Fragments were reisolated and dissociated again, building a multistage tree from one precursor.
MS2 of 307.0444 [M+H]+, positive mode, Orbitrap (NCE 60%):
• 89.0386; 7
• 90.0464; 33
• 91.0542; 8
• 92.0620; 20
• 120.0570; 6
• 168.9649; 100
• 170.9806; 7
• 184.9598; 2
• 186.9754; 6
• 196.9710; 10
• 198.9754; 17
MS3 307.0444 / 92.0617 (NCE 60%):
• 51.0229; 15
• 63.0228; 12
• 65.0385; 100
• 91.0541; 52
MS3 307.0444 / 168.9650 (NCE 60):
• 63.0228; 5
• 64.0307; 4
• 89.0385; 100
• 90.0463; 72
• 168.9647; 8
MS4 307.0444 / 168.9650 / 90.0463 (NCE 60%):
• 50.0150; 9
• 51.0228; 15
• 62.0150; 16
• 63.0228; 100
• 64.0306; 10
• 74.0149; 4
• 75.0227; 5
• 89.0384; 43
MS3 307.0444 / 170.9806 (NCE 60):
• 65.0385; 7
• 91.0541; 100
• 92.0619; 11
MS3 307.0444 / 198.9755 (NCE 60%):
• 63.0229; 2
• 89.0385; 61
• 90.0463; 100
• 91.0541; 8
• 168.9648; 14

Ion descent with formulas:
C14H16BrN2O+, minus C7H8BrN2O gives C7H8+
C14H16BrN2O+, minus C7H10N2O gives C7H6Br+, minus Br gives C7H6+
C14H16BrN2O+, minus C7H8N2O gives C7H8Br+
C14H16BrN2O+, minus C6H8N2 gives C8H8BrO+
Proposed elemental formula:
C14H15BrN2O
Report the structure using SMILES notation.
C(NCc1ccccn1)c1cc(Br)ccc1OC
